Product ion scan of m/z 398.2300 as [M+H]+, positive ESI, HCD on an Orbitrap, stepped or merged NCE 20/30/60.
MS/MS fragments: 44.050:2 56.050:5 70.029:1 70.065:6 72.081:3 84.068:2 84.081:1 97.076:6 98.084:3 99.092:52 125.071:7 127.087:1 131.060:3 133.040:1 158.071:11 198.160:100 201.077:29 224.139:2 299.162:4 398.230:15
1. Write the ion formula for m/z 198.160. C10H20N3O+
2. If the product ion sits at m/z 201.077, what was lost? C10H19N3O
3. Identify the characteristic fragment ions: 70.065 = pyrrolinium (proline/pyrrolidine immonium)
4. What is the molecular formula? C20H27N7O2
5. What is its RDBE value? 11
6. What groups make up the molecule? amide, tertiary amine, urea, pyridine, piperazine, pyrrolidine, imidazole
7. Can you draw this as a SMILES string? O=C(CN1CCN(C(=O)NCc2cccnc2-n2ccnc2)CC1)N1CCCC1
